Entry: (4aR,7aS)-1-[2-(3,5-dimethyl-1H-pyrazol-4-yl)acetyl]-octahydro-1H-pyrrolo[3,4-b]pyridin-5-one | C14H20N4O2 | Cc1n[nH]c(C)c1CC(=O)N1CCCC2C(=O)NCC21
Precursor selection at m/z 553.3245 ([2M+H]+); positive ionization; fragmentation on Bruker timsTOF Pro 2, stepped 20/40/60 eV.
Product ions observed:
big peaks	277.167
mid-size peaks	109.075; 137.071; 141.103
small peaks	210.149
